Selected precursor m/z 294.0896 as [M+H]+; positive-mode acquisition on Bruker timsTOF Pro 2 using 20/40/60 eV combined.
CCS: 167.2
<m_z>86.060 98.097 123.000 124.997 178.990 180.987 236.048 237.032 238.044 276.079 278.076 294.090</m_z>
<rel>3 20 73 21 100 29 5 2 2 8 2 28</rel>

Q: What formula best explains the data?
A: C15H16ClNO3
Q: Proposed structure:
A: CC1CN(C(=O)c2cc3cc(Cl)ccc3o2)CC(C)O1
